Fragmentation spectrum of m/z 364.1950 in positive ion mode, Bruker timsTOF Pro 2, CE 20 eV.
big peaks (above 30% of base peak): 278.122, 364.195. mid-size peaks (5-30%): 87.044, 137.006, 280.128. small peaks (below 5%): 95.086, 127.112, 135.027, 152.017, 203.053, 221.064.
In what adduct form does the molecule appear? [M+H]+. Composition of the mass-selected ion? C20H30NO3S+. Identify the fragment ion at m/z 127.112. C8H15O+. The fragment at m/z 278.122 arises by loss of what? C5H10O. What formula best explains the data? C20H29NO3S. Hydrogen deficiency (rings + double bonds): 7. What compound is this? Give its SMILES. COC1C(C)C(NC(=O)c2ccccc2SCC2CCCO2)C1(C)C.
